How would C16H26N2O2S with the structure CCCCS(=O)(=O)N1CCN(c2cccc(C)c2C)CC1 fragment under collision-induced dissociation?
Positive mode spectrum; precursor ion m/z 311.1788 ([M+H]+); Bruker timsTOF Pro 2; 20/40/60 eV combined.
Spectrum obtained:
105.070, 43 C8H9+ | 132.081, 56 C9H10N+ | 133.089, 50 C9H11N+ | 148.113, 1000 C10H14N+ | 190.147, 132 C12H18N2+ | 311.179, 400 C16H27N2O2S+
Ion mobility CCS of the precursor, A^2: 173.5
